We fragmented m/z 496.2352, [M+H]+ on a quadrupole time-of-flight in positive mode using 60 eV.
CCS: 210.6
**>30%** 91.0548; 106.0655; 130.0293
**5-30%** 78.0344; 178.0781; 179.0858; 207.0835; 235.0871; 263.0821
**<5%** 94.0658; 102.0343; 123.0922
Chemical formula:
C29H29N5O3
Assigned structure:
c1cccnc1CCNC(=O)C1CCN(C(=O)c2nn(Cc3ccccc3)c(=O)c3ccccc23)CC1
